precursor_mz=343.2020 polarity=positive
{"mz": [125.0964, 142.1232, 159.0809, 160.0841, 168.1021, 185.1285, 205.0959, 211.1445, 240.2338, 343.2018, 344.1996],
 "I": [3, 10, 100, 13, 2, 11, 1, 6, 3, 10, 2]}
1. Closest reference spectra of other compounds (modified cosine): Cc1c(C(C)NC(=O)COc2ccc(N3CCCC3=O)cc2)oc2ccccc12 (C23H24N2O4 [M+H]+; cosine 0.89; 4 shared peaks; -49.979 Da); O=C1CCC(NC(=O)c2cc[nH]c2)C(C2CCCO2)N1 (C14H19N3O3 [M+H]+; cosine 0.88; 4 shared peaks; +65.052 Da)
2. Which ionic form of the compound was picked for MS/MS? [M+H]+
3. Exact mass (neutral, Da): 342.1943
4. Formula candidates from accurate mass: C11H28FN6O3P (+0.8 ppm), C20H26N2O3 (+1.1 ppm), C15H26F4N2O2 (+4.9 ppm), C14H31ClN2O5 (+7.5 ppm), C17H30N2O3S (-8.7 ppm); 38 CHNOPSFCl formulas within 10 ppm
5. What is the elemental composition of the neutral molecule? C20H26N2O3
6. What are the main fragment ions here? 211.1445 C11H19N2O2+, 185.1285 C9H17N2O2+, 159.0809 C11H11O+, 142.1232 C8H16NO+
7. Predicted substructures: urea; benzene ring; furan
8. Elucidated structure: Cc1c(C(C)NC(=O)NC2CCCC3OCCC23)oc2ccccc12
9. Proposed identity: 1-[(1S)-1-(3-methyl-1-benzofuran-2-yl)ethyl]-3-(octahydro-1-benzofuran-4-yl)urea
10. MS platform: Bruker timsTOF Pro 2
11. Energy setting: 20 eV
12. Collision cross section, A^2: 268.8
